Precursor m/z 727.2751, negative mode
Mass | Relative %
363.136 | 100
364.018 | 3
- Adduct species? [2M-H]-
- Which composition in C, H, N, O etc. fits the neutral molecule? C21H20N2O4
- What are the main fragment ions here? 363.136 C21H19N2O4-
- Instrument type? Bruker timsTOF Pro 2
- Which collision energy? 60 eV
- Collision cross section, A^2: 276.1
